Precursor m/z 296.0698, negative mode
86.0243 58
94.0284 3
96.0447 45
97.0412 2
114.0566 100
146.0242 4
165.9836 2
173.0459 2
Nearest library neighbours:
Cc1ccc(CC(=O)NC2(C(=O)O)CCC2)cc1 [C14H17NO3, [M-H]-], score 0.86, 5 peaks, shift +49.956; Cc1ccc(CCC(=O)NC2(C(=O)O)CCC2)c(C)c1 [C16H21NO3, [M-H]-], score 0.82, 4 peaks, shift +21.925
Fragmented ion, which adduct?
[M-H]-
Formula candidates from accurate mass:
C14H16ClNO4 (+1.0 ppm), C13H11N7S (-8.7 ppm), C15H14F3NS (-9.5 ppm); 45 CHNOPSFCl formulas within 10 ppm
What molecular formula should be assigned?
C14H16ClNO4
Label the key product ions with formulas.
114.0566 C5H8NO2-; 96.0447 C5H6NO-; 86.0243 C3H4NO2-
Which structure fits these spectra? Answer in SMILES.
COc1ccc(CC(=O)NC2(C(=O)O)CCC2)c(Cl)c1
Instrument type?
Bruker timsTOF Pro 2
Energy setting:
60 eV
Collision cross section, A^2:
174.8
